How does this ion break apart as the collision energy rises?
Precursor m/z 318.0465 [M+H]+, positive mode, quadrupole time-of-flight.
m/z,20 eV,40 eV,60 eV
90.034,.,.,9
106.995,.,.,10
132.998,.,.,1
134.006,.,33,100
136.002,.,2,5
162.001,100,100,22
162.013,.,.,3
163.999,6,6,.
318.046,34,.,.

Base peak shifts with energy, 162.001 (C8H4NOS+) first, then 134.006 (C7H4NS+) at the top of the ramp.
FRAGMENTS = 162.001 C8H4NOS+; 134.006 C7H4NS+
FORMULA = C15H12ClN3OS
SMILES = CN(Cc1cc(Cl)ccn1)C(=O)c1ccc2ncsc2c1
